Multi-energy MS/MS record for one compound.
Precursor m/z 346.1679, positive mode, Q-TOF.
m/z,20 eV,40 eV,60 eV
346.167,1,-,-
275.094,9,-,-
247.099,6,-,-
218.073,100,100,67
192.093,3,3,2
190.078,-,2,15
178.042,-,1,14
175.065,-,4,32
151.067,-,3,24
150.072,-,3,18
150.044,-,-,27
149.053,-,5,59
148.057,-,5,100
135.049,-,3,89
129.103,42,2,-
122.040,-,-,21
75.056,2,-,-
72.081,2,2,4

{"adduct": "[M+H]+", "formula": "C17H20FN5O2", "smiles": "Cc1cc(NC(=O)NCC(=O)NCC2CC2)nn1-c1cccc(F)c1"}
